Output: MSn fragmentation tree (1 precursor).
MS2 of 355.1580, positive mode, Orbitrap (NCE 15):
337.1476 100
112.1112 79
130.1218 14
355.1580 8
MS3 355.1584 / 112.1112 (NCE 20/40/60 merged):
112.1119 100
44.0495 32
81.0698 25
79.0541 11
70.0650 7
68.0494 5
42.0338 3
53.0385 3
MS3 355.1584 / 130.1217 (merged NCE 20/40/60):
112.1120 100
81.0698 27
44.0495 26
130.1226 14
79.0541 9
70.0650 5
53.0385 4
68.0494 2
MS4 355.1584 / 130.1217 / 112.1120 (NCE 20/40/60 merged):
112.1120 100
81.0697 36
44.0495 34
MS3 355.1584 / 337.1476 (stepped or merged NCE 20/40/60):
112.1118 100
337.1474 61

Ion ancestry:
C18H25ClFN2O2+, minus C11H11ClFNO2 gives C7H14N+
C18H25ClFN2O2+, minus C11H9ClFNO gives C7H16NO+, minus H2O gives C7H14N+
C18H25ClFN2O2+, minus H2O gives C18H23ClFN2O+
adduct: [M+H]+
formula: C18H24ClFN2O2
smiles: CN(CC1(O)CCCC1)C(=O)NC1CC(c2ccc(F)c(Cl)c2)C1
